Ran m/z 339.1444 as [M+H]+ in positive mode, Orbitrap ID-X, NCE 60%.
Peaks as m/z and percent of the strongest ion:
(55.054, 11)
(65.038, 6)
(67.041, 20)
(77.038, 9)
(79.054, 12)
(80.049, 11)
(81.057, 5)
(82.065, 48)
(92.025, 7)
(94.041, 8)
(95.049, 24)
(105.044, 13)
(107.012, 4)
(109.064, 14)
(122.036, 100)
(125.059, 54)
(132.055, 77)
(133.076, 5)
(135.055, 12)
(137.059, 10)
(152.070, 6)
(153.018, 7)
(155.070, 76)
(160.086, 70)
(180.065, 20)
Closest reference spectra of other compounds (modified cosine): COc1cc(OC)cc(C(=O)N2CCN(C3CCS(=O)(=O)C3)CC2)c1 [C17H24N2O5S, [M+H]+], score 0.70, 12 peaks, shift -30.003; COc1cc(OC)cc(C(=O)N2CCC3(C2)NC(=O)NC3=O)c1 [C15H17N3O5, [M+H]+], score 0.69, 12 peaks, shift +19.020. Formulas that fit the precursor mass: C15H22ClF3N2O (-0.4 ppm), C18H18N4O3 (-2.3 ppm), C8H19ClF4N8 (+4.1 ppm), C11H23N4O6P (+4.7 ppm); 29 CHNOPSFCl formulas within 5 ppm. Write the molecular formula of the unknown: C18H18N4O3. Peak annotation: 180.065 C9H10NO3+, 160.086 C9H10N3+, 137.059 C8H9O2+, 132.055 C7H6N3+, 125.059 C7H9O2+, 109.064 C7H9O+, 95.049 C6H7O+, 79.054 C6H7+. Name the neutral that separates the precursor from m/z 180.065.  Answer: C9H9N3. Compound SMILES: C1CC1c1cn2nc(C(=O)Nc3cc(OC)cc(OC)c3)ccc2n1.
